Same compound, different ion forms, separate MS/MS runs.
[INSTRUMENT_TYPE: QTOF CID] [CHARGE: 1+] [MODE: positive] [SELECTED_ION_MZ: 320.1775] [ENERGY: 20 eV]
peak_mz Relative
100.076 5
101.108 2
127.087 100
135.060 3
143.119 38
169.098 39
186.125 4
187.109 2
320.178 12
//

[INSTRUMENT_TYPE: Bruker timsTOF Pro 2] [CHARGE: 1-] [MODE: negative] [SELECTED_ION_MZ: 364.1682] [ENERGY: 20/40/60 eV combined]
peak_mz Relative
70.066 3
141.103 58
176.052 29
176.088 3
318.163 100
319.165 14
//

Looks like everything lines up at 319.1702 from 320.1775 as [M+H]+; 319.1700 from 364.1682 as [M+HCOO]- neutral.
Q: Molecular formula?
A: C17H22FN3O2
Q: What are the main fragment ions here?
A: from the [M+H]+ precursor, 186.125 C8H16N3O2+, 169.098 C8H13N2O2+, 143.119 C7H15N2O+, 127.087 C6H11N2O+, 100.076 C5H10NO+
Q: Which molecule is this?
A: 4-acetyl-N-[2-(3-fluorophenyl)cyclopropyl]-1,4-diazepane-1-carboxamide
Q: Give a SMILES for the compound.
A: CC(=O)N1CCCN(C(=O)NC2CC2c2cccc(F)c2)CC1
